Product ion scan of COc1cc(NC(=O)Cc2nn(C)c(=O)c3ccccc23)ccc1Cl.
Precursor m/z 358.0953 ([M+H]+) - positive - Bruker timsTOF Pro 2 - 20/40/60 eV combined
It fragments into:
- BIG PEAKS: 173.072 358.096
- MID-SIZE PEAKS: 116.050 145.053 145.077 146.061 155.061 201.066
- SMALL PEAKS: 91.055 103.054 117.058 118.065 128.050 144.045 158.037
CCS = 186.3
